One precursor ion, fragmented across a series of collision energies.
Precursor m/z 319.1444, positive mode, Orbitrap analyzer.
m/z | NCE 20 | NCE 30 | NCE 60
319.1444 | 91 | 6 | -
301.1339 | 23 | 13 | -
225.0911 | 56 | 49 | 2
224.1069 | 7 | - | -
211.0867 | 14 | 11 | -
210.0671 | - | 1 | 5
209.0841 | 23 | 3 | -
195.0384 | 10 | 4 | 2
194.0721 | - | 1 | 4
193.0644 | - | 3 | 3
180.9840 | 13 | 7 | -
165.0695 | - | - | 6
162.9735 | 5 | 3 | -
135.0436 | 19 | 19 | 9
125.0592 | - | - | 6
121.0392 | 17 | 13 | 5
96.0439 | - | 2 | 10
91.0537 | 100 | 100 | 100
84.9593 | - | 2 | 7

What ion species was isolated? [M+H]+. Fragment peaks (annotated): 301.1339 C20H17N2O+; 225.0911 C15H13O2+; 211.0867 C13H11N2O+; 209.0841 C14H11NO+; 135.0436 C8H7O2+; 121.0392 C6H5N2O+; 91.0537 C7H7+. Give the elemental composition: C20H18N2O2. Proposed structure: COc1cccc(C(=O)N(Cc2ccccc2)c2ccccn2)c1. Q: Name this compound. N-benzyl-3-methoxy-N-(2-pyridinyl)benzamide.
